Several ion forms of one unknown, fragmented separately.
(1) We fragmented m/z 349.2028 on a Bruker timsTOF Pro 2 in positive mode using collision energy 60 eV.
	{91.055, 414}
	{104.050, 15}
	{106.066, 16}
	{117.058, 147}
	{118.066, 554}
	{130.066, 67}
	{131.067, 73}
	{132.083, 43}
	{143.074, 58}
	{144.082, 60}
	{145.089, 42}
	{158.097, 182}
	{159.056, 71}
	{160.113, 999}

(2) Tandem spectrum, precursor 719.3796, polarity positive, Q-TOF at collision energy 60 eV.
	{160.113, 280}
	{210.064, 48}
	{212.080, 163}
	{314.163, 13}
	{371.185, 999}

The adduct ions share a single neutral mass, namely 348.1955 from 349.2028 as [M+H]+, 348.1952 from 719.3796 as [2M+Na]+.
Formula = C21H24N4O
Fragments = from the [2M+Na]+ precursor, 371.185 C21H24N4NaO+; 212.080 C10H11N3NaO+; 210.064 C10H9N3NaO+; 160.113 C11H14N+
Smiles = C(c1ccccc1N1CCCC1)N(C)C(=O)c1cn2ccc(C)cc2n1
